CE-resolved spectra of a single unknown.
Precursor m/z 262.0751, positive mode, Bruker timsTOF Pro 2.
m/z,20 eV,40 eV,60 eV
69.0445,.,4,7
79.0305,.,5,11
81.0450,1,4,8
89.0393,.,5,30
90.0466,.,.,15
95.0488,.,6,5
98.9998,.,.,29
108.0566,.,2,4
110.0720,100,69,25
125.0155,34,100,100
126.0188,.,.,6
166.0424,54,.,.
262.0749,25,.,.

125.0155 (C7H6Cl+) becomes the base peak at high energy, while 110.0720 (C5H8N3+) holds that role at low energy.
State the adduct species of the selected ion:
[M+H]+
Give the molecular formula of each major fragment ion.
166.0424 C9H9ClN+; 125.0155 C7H6Cl+; 110.0720 C5H8N3+; 90.0466 C7H6+; 89.0393 C7H5+
Which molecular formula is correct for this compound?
C13H12ClN3O
Structural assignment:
CN(C(=O)Cc1cccc(Cl)c1)c1cnccn1
